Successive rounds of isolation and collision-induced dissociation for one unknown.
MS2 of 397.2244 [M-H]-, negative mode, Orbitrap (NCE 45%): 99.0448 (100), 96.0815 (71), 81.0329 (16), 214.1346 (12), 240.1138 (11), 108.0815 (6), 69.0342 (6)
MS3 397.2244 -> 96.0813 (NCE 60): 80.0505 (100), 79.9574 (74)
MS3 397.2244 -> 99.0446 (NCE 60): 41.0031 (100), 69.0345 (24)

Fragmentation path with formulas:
C22H29N4O3- -(C16H19N3O3)-> C6H10N-
C22H29N4O3- -(C17H22N4O)-> C5H7O2-
formula: C22H30N4O3
smiles: CC(C)c1ccc(Cn2nccc2NC(=O)N2CCOC3(CCCOC3)C2)cc1
